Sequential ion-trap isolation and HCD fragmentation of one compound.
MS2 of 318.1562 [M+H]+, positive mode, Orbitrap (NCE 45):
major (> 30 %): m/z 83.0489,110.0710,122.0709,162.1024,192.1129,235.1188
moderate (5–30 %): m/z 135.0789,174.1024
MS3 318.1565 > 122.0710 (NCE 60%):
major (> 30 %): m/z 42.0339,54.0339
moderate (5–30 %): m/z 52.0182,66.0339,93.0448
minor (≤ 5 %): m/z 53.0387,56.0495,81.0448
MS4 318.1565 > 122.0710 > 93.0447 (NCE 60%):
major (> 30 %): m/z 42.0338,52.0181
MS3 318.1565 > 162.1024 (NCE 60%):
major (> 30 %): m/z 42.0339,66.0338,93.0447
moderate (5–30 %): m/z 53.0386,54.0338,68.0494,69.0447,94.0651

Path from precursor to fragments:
C15H20N5O3+ -(C9H12N2O3)-> C6H8N3+ -(CH3N)-> C5H5N2+
C15H20N5O3+ -(C6H8N2O3)-> C9H12N3+
{"formula": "C15H19N5O3", "smiles": "Cc1nccc(NC2COCCC2NC(=O)c2cc(C)on2)n1"}
